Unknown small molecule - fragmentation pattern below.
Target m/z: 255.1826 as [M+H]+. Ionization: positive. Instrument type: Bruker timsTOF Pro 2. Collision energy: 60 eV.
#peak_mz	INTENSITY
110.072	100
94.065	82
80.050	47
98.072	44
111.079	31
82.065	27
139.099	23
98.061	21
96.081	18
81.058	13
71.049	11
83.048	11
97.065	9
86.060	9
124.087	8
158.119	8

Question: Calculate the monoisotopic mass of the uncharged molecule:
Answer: 254.1743
Question: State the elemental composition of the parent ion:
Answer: C12H23N4O2+
Question: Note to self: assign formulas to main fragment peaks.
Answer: 111.079 C7H11O+; 110.072 C5H8N3+; 98.072 C4H8N3+; 94.065 C6H8N+; 80.050 C5H6N+
Question: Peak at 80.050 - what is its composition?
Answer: C5H6N+
Question: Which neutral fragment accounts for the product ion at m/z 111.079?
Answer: C5H12N4O
Question: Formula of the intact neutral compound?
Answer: C12H22N4O2
Question: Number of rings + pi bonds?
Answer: 4
Question: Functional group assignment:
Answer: methoxy; tertiary amine; pyrrolidine
Question: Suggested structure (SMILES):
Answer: O(C)CC1CC(OC)CN1Cc1n[nH]c(CC)n1
